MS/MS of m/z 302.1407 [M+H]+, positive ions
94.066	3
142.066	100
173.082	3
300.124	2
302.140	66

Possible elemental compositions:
C8H24N5O3PS (-1.1 ppm), C18H15N5 (+2.3 ppm), C12H25F2NOS2 (-3.8 ppm), C14H23NO4S (-4.5 ppm), C15H19N5S (-8.9 ppm); 29 CHNOPSFCl formulas within 10 ppm
What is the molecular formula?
C18H15N5
Resolved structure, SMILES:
c1cc(NCc2cccc3cccnc23)cc(-c2nnc[nH]2)c1
Identity:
N-[(quinolin-8-yl)methyl]-3-(4H-1,2,4-triazol-3-yl)aniline
MS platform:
Bruker timsTOF Pro 2
CE:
20 eV
Collision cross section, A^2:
171.3
